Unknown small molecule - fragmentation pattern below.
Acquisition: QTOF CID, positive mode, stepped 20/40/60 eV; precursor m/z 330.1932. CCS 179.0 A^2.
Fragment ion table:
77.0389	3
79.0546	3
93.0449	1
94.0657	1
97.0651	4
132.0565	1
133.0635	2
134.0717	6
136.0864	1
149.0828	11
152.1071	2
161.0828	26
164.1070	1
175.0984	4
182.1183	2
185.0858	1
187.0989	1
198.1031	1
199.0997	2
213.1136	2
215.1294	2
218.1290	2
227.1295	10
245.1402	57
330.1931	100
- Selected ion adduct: [M+H]+
- From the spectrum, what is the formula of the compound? C17H23N5O2
- Annotated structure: Cc1nnc(N2CCC(C(O)C(=O)NC3CC3)CC2)c(C#N)c1C
